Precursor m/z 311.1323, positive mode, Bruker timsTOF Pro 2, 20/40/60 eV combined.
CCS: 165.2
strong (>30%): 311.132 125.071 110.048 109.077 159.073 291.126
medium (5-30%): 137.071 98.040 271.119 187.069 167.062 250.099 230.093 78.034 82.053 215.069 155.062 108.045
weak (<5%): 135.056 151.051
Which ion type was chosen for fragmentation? [M+H]+
Composition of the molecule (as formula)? C14H16F2N4O2
Please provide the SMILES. COc1cccnc1NC(=O)Cc1c(C)nn(C(F)F)c1C
